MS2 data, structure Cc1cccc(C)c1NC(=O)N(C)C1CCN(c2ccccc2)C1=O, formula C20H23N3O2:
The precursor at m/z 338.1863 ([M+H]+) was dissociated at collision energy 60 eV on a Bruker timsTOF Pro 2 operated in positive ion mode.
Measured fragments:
#m/z	Relative (%)	label
202.074	49	C11H10N2O2+
174.055	16	C10H8NO2+
160.076	18	C10H10NO+
158.061	23	C10H8NO+
145.089	13	C10H11N+
144.082	13	C10H10N+
132.082	26	C9H10N+
130.066	12	C9H8N+
117.058	25	C8H7N+
106.066	100	C7H8N+
105.071	30	C8H9+
77.040	22	C6H5+
